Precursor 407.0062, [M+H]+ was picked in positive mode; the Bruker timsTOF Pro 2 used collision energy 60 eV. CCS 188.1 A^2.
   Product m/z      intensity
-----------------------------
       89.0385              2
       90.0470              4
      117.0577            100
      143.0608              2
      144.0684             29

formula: C17H15BrN2O3S
smiles: CCOc1cc(S(=O)(=O)Nc2cnc3ccccc3c2)ccc1Br
